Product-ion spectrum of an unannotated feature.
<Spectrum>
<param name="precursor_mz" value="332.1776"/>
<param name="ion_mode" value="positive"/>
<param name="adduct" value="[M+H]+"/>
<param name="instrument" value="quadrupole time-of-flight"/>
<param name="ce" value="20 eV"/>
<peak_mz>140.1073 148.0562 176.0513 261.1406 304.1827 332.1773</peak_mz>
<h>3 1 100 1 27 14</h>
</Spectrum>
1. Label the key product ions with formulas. 304.1827 C17H23FN3O+, 176.0513 C10H7FNO+
2. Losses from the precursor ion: CO (carbon monoxide) to 304.1827
3. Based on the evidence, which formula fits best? C18H22FN3O2
4. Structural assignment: CCCC1(C)C(=O)NCCN1Cc1ccc(-c2ncco2)cc1F
